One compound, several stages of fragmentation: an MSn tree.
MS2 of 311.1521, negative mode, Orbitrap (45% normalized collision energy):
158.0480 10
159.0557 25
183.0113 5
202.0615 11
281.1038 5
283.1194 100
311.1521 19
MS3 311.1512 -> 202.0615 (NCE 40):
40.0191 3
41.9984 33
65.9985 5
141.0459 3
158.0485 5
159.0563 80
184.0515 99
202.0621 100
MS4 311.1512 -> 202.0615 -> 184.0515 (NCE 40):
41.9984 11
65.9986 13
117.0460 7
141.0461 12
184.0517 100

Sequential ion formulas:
C17H19N4O2- -(C7H11N)-> C10H8N3O2- -(H2O)-> C10H6N3O-
How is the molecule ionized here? [M-H]-
Composition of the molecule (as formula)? C17H20N4O2
SMILES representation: n1c(C)[nH]c(=O)c2ccc(C(=O)NC3CCNC34CCC4)cc12
